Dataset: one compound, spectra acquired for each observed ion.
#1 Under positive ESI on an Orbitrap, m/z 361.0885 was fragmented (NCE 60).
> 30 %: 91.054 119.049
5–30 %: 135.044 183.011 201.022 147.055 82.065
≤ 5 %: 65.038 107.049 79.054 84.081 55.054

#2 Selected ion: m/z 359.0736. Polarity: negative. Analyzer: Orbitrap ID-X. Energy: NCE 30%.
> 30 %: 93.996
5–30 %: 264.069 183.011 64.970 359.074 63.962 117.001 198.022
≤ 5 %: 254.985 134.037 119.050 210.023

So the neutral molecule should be 360.0812 from 361.0885 as [M+H]+; 360.0809 from 359.0736 as [M-H]-.
{"formula": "C14H20N2O5S2", "fragments": "from the [M-H]- precursor, 264.069 C13H14NO3S-; 183.011 C8H7O3S-; 93.996 CH4NO2S-; 64.970 HO2S-; 63.962 O2S-", "smiles": "CNS(=O)(=O)C1CCN(S(=O)(=O)c2cccc3c2OCC3)CC1"}
